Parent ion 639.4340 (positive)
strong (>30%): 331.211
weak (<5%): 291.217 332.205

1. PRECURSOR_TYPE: [2M+Na]+
2. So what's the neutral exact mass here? 308.2212
3. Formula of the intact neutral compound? C16H28N4O2
4. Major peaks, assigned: 331.211 C16H28N4NaO2+
5. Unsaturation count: 5
6. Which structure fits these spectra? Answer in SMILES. N(CCC1(O)CCC1)C(=O)NCCCc1c(C)nn(C)c1C
7. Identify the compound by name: 3-[2-(1-hydroxycyclobutyl)ethyl]-1-[3-(1,3,5-trimethyl-1H-pyrazol-4-yl)propyl]urea
8. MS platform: Bruker timsTOF Pro 2
9. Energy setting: stepped 20/40/60 eV
10. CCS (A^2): 243.3
